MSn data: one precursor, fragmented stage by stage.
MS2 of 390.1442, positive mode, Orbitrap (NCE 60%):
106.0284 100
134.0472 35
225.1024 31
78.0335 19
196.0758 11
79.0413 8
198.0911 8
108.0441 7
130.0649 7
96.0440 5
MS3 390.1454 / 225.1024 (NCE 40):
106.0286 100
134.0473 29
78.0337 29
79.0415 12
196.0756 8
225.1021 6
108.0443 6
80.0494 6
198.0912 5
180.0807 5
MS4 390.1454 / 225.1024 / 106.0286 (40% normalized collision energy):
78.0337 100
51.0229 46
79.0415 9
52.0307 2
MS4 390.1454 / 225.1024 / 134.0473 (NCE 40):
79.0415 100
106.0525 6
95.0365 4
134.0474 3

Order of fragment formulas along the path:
C22H20N3O4+, minus C8H7NO3 gives C14H13N2O+, minus C8H9N gives C6H4NO+
C22H20N3O4+, minus C8H7NO3 gives C14H13N2O+, minus C7H7 gives C7H6N2O+
Adduct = [M+H]+
Formula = C22H19N3O4
Smiles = O=C(NC(Cc1ccccc1)C(=O)Nc1ccc2c(c1)OCO2)c1cccnc1
